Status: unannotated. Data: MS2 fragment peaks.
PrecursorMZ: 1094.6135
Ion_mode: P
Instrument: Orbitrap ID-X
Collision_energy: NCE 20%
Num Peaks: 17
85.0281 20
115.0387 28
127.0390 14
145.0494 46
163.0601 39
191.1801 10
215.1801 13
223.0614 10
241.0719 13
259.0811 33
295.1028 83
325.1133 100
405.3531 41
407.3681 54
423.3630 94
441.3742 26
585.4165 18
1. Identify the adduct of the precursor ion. [M+NH4]+
2. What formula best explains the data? C53H88O22
3. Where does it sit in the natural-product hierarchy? Terpenoids > Triterpenoids > Oleanane triterpenoids
4. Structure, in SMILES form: CC1(C)CCC2(COC3OC(CO)C(O)C(O)C3O)C(O)CC3(C)C(=CCC4C5(C)CCC(OC6OC(COC7OC(COC8OCC(O)C(O)C8O)C(O)C(O)C7O)C(O)C(O)C6O)C(C)(C)C5CCC43C)C2C1
5. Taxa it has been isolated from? Gymnema sylvestre
